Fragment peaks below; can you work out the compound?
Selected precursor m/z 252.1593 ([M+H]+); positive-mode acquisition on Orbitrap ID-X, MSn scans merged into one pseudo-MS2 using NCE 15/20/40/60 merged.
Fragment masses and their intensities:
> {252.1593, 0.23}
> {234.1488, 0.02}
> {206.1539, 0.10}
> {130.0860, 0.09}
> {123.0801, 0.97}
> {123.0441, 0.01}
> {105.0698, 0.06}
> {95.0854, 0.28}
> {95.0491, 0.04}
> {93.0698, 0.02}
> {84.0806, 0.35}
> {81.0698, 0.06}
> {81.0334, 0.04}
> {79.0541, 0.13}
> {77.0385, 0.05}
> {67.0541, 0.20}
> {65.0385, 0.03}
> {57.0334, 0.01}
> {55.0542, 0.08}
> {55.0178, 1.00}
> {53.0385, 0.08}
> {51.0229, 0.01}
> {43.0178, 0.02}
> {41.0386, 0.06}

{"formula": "C14H21NO3", "smiles": "O=C(NC1(C(=O)O)CCCC1)C1CC12CCCC2"}
